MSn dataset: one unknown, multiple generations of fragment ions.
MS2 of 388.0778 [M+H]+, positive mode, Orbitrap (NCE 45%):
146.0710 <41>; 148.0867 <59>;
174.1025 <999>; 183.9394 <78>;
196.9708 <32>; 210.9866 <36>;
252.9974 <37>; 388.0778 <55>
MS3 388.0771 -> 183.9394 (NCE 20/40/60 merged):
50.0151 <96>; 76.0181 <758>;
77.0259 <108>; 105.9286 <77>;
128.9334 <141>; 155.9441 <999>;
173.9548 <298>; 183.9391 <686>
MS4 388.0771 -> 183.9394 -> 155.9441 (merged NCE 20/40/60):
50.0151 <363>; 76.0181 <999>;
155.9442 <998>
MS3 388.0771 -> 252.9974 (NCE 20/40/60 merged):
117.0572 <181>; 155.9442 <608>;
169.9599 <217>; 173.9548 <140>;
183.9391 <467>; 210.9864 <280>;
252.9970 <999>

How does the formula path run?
C17H19BrN5O+ -(C11H16N4)-> C6H3BrNO+ -(CO)-> C5H3BrN+
C17H19BrN5O+ -(C7H9N3)-> C10H10BrN2O+
formula	C17H18BrN5O
smiles	CN(C(=O)c1cncc(Br)c1)C1CN(c2cc3c(nn2)CCC3)C1
